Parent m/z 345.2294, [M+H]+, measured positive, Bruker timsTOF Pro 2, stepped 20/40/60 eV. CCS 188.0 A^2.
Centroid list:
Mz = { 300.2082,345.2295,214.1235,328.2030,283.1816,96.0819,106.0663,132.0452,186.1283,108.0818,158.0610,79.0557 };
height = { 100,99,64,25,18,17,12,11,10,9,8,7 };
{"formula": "C19H28N4O2", "smiles": "NC(=O)C1CCCN1Cc1cccc(NC(=O)C2CCCC(N)C2)c1"}
